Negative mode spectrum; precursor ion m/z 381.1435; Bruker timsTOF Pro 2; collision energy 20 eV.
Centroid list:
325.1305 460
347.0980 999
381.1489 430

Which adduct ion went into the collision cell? [M-H]-. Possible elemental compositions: C19H21F3N2O3 (+0.9 ppm), C16H28ClF5S (-3.3 ppm), C17H26F3O4P (-3.4 ppm), C18H26ClF3O3 (-3.9 ppm), C9H25ClF2N8O2S (+7.8 ppm); 109 CHNOPSFCl formulas within 10 ppm. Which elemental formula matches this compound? C19H21F3N2O3. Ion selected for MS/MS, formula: C19H20F3N2O3-. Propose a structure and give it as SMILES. Cc1noc(C)c1CNC(=O)C1(c2cccc(C(F)(F)F)c2)CCOCC1.
